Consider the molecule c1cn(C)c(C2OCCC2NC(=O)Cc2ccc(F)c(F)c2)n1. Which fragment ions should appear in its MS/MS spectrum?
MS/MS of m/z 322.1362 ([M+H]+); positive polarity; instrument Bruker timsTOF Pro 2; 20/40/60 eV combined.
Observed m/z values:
strong (>30%): 127.0364 [C7H5F2+] 150.1036 322.1368 [C16H18F2N3O2+]
medium (5-30%): 83.0609 [C4H7N2+] 95.0610 97.0770 [C5H9N2+] 109.0767 121.0769 123.0560 123.0927 133.0761 [C8H9N2+] 138.1038 151.0875 168.1141 304.1255 [C16H16F2N3O+]
weak (<5%): 86.0607 [C4H8NO+] 96.0685 [C5H8N2+] 107.0609 [C6H7N2+] 122.0792 148.0880
CCS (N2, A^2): 172.4
